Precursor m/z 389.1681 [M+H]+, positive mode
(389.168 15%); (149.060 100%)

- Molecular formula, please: C21H22F2N2O3
- Ring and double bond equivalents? 11
- Which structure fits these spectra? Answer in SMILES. COc1cc(C(=O)N2CCN(C(=O)Cc3ccc(F)c(F)c3)CC2)ccc1C
- MS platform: Bruker timsTOF Pro 2
- CE: 20 eV
- CCS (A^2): 189.6
